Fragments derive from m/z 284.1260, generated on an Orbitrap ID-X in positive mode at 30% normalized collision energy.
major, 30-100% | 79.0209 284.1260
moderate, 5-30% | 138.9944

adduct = [M+Na]+
formula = C15H19NO3
